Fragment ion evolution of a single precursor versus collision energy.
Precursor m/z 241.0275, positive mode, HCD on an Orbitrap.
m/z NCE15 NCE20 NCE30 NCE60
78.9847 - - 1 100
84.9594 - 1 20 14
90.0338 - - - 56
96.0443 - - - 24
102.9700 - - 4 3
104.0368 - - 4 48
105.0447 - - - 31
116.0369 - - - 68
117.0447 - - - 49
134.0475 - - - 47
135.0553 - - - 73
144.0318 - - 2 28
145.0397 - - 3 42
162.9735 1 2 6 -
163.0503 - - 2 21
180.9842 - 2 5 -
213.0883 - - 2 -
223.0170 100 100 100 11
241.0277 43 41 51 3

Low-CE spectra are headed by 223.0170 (C9H7N2O3S+); high-CE spectra are headed by 78.9847 (CH3O2S+).
The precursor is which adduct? [M+H]+. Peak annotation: 223.0170 C9H7N2O3S+, 163.0503 C8H7N2O2+, 145.0397 C8H5N2O+, 144.0318 C8H4N2O+, 135.0553 C7H7N2O+, 134.0475 C7H6N2O+, 117.0447 C7H5N2+, 116.0369 C7H4N2+. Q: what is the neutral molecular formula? C9H8N2O4S. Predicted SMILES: CS(=O)(=O)c1nc(C(=O)O)c2ccccn12. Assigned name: 3-methanesulfonylimidazo[1,5-a]pyridine-1-carboxylic acid.
